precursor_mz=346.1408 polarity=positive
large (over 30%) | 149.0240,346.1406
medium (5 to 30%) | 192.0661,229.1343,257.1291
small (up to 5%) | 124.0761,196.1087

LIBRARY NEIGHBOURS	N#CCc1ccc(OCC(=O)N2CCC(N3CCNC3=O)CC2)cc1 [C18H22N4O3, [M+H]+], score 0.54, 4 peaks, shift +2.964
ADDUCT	[M+H]+
FORMULA	C17H19N3O5
FRAGMENTS	192.0661 C10H10NO3+, 149.0240 C8H5O3+
RDBE	10
SMILES	c1(C(=O)N2CCOC(c3nnc(C(C)C)o3)C2)cccc2c1OCO2
INSTRUMENT	Bruker timsTOF Pro 2
COLLISION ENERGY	20 eV
CCS	179.3
